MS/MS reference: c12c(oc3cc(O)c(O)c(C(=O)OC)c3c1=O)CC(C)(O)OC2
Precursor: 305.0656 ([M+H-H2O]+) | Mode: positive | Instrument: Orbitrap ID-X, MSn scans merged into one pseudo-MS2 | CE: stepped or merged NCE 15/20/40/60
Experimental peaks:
43.018 2 C2H3O+
131.049 3
132.057 2
159.044 3 C10H7O2+
188.047 5 C11H8O3+
216.042 34 C12H8O4+
230.021 3 C12H6O5+
244.037 32 C13H8O5+
245.045 4 C13H9O5+
271.024 3 C14H7O6+
272.032 29 C14H8O6+
287.055 100 C15H11O6+
305.066 13 C15H13O7+
